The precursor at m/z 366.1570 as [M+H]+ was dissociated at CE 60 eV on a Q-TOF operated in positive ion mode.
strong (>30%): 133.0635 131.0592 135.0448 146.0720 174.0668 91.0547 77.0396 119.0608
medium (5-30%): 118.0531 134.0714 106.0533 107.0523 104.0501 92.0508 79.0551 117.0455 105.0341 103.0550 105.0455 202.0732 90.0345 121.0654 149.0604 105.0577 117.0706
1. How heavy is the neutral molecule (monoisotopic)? 365.1488
2. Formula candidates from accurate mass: C19H19N5O3 (+2.6 ppm), C12H24FN7OS2 (+8.1 ppm), C10H26F2N5O3PS (+9.6 ppm); 72 CHNOPSFCl formulas within 10 ppm
3. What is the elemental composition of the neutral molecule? C19H19N5O3
4. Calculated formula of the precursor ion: C19H20N5O3+
5. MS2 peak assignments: 135.0448 C8H7O2+; 105.0341 C7H5O+; 104.0501 C7H6N+; 103.0550 C8H7+; 92.0508 C6H6N+; 91.0547 C7H7+; 79.0551 C6H7+; 77.0396 C6H5+
6. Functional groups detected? amide, benzene ring
7. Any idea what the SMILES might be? CC1(C)Cc2cccc(OCC(=O)Nc3cccc(-n4cnnn4)c3)c2O1
